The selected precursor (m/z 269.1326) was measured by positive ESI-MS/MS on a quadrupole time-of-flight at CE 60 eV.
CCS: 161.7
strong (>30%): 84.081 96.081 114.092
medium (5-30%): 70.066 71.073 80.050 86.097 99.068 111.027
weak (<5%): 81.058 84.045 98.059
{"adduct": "[M+H]+", "neutral_mass": "268.1245", "precursor_ion": "C13H21N2O2S+", "fragments": "114.092 C6H12NO+; 99.068 C5H9NO+; 96.081 C6H10N+; 84.081 C5H10N+; 70.066 C4H8N+", "formula": "C13H20N2O2S", "rdbe": "5", "groups": "amide; tertiary amine; morpholine; thiophene", "smiles": "c1ccsc1CCNC(=O)CN1CCOC(C)C1"}
